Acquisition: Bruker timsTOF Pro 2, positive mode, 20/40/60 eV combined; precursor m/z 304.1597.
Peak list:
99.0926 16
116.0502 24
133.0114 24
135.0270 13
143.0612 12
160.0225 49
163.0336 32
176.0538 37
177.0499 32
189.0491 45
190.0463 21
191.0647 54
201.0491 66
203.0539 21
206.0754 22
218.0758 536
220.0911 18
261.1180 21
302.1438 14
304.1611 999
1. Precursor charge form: [M+H]+
2. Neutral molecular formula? C15H21N5S
3. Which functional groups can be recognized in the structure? secondary amine, tertiary amine, aniline nitrogen, piperazine, thiophene, pyrimidine
4. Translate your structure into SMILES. n1c(CN2CCNCC2)nc(N)c2c3c(sc12)CCCC3
5. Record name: 5-[(piperazin-1-yl)methyl]-8-thia-4,6-diazatricyclo[7.4.0.0,2,7]trideca-1(9),2,4,6-tetraen-3-amine
